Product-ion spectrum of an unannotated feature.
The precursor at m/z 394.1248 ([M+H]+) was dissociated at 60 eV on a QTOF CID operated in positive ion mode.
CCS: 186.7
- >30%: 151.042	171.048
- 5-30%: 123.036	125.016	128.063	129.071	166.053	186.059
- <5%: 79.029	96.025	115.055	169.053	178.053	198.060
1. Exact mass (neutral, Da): 393.1168
2. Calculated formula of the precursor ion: C18H19ClF2N5O+
3. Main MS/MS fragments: 186.059 C6H6F2N5+; 171.048 C6H5F2N4+; 125.016 C7H6Cl+
4. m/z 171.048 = C6H5F2N4+
5. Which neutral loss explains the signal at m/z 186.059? C12H13ClO
6. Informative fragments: 125.016 = chlorobenzyl
7. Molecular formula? C18H18ClF2N5O
8. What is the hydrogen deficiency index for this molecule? 11
9. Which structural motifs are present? aniline nitrogen, benzene ring, aryl chloride
10. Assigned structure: FC(F)c1nnc2ccc(NCC3(c4cccc(Cl)c4)CCOCC3)nn12
